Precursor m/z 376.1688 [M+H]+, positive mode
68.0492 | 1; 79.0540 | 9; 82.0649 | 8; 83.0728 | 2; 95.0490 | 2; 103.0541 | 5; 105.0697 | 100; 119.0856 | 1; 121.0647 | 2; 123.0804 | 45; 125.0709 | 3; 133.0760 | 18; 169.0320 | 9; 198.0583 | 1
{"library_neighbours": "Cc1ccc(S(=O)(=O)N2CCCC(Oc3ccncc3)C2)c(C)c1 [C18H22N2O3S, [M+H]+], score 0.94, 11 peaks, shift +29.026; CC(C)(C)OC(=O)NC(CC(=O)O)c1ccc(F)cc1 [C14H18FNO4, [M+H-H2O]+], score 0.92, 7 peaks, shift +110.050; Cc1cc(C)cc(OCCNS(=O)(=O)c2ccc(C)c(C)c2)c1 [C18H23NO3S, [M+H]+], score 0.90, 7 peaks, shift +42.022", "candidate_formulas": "C19H25N3O3S (-0.4 ppm), C19H23ClFN5 (-2.9 ppm), C21H26ClNO3 (+3.7 ppm), C16H23F6NO2 (-4.7 ppm); 42 CHNOPSFCl formulas within 5 ppm", "formula": "C19H25N3O3S", "fragments": "169.0320 C8H9O2S+, 133.0760 C8H9N2+, 105.0697 C8H9+", "rdbe": "9", "smiles": "C1CCC(Oc2cc(C)nc(C)n2)CN1S(=O)(=O)c1cc(C)ccc1C", "instrument": "Orbitrap ID-X", "collision_energy": "NCE 60"}
